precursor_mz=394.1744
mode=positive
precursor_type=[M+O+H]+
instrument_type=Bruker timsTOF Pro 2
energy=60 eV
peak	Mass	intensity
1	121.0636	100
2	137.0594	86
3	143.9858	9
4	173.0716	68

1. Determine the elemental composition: C22H23N3O3
2. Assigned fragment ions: 137.0594 C8H9O2+; 121.0636 C8H9O+
3. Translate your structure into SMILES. COc1ccc(OC)c(C2CC2C(=O)NCc2ncc(-c3ccccc3)[nH]2)c1
